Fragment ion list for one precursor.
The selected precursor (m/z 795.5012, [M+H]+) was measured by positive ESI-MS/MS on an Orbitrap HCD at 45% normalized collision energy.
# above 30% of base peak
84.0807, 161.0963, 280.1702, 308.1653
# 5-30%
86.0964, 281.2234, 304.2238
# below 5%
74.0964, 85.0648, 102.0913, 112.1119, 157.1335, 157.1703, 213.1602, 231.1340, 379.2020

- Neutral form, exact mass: 794.4942
- Elemental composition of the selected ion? C43H67N6O8+
- Molecular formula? C43H66N6O8
- Moieties: ester; amide; alcohol; methoxy; tertiary amine; benzene ring
- Tentative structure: C(Cc1ccccc1)(NC(=O)c1ccc(C(C)(C)C)cc1)C(=O)NC(C)C(=O)NC(CC(C)C)C(=O)NC(CCCCN(CC)CC)C(=O)NC(CO)C(=O)OC
